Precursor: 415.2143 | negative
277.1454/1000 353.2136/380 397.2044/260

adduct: [M-H]-
neutral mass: 416.2199
formula: C24H32O6
np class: Terpenoids > Steroids
smiles: OC1C(=O)C2C(CCC3CC(O)CCC32C)C2(O)CCC(c3ccc(=O)oc3)C12C
reported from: Bufo gargarizans, Bufo bufo
instrument: Orbitrap ID-X
collision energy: 45% (normalized)
